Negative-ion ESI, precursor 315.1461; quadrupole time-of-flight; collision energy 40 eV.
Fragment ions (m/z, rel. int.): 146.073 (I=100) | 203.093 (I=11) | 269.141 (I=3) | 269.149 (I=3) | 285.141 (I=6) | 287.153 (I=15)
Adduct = [M-H]-
Neutral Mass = 316.1535
Precursor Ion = C16H19N4O3-
Fragments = 287.153 C15H19N4O2-, 203.093 C10H11N4O-, 146.073 C8H8N3-
Formula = C16H20N4O3
Groups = amide, lactam, alcohol, pyridine, imidazole
Smiles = Cc1cn2cc(NC(=O)CN3CCCCC(O)C3=O)ccc2n1
